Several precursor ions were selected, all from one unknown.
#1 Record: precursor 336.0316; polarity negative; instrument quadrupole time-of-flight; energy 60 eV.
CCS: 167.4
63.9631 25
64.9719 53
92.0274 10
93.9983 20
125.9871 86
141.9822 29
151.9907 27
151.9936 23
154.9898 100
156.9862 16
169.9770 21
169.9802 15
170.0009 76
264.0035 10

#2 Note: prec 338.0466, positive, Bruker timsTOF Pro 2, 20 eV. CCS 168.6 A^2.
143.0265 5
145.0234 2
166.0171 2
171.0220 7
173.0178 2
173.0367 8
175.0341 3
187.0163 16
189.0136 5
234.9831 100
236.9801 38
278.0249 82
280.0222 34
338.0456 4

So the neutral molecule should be 337.0389 from 336.0316 as [M-H]-, 337.0393 from 338.0466 as [M+H]+.
Predicted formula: C12H16ClNO6S. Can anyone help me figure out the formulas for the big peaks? from the [M-H]- precursor, 154.9898 C7H4ClO2-, 93.9983 CH4NO2S-, 64.9719 HO2S-, 63.9631 O2S-. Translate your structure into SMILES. O(C)c1cc(OC)c(S(=O)(=O)N(C)CCC(=O)O)cc1Cl.
